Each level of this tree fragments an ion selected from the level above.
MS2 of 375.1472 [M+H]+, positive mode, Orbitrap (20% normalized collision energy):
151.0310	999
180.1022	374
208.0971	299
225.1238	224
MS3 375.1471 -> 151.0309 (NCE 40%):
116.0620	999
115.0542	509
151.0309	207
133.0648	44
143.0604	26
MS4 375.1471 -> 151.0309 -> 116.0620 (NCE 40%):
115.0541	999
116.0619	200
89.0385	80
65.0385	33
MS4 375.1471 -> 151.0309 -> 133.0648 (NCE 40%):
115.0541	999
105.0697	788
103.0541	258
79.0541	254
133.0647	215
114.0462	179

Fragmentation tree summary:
C20H24ClN2O3+ -(C11H16N2O3)-> C9H8Cl+ -(Cl)-> C9H8+
What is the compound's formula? C20H23ClN2O3
Structure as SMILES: CC(C(=O)NC1CCc2cc(Cl)ccc21)N1C(=O)C2CCCCC2C1=O
